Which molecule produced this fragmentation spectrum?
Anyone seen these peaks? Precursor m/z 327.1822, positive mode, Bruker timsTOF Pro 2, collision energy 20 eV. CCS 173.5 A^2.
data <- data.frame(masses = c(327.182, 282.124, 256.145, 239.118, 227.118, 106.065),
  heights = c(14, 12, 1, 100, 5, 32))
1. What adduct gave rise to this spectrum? [M+H]+
2. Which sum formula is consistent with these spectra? C18H22N4O2
3. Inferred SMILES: CCNC(=O)NCc1ccc(NC(=O)CCc2cccnc2)cc1
